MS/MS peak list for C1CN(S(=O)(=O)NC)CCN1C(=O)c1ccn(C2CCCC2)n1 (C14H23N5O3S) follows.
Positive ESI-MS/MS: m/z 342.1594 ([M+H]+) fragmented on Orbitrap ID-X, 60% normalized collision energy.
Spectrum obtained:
69.070	5	C5H9+
87.091	2	C4H11N2+
95.024	100	C4H3N2O+
113.034	13
138.066	4	C6H8N3O+
163.086	8	C9H11N2O+
181.097	11
